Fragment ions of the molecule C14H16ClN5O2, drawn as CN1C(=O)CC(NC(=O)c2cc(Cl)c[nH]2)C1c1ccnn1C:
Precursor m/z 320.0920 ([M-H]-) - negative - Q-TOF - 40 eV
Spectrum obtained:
**+++ (30-100%)** 143.0021 [C5H4ClN2O-],99.9963 [C4H3ClN-]
**++ (5-30%)** 124.9914 [C5H2ClN2-]
